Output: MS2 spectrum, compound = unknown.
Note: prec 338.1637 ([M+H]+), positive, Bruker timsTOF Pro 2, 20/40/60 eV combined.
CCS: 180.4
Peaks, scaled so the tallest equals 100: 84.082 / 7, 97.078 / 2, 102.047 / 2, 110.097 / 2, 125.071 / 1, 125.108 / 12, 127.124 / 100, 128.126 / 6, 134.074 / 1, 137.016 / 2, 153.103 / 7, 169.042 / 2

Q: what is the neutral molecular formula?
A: C17H24ClN3O2
Q: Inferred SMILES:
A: COCC(NC(=O)N1CCN2CCCC2C1)c1ccc(Cl)cc1
